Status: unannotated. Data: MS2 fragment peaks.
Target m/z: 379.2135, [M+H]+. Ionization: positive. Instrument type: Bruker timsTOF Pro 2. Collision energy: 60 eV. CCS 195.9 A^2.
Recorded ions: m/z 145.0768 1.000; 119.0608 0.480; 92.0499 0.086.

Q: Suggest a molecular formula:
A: C22H26N4O2
Q: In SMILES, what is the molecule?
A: COc1ccccc1NC(=O)C1CCN(Cc2cn3cc(C)ccc3n2)CC1
